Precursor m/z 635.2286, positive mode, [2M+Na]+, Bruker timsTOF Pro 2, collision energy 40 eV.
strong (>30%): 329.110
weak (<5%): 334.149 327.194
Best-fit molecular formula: C16H19FN2OS.
